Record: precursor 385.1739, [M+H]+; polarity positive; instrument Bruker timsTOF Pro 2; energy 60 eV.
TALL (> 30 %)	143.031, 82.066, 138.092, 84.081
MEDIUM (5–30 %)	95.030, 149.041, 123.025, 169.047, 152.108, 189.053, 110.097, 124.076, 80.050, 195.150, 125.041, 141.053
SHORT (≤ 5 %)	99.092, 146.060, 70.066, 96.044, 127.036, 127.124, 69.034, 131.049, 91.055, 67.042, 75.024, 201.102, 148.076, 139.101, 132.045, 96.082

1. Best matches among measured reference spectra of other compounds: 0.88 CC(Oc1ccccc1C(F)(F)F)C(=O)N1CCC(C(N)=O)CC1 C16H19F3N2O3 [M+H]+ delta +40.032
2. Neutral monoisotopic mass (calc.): 384.1661
3. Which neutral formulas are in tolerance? C19H23F3N2O3 (+1.4 ppm), C16H30ClFN2O3S (+4.3 ppm), C17H20F4N6 (-5.0 ppm), C27H22F2 (-6.1 ppm); 93 CHNOPSFCl formulas within 10 ppm
4. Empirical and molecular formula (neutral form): C19H23F3N2O3
5. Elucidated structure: C1(NC(=O)C2CC2)CCN(C(=O)C(C)Oc2ccccc2C(F)(F)F)CC1
6. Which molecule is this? N-(1-{2-[2-(trifluoromethyl)phenoxy]propanoyl}piperidin-4-yl)cyclopropanecarboxamide
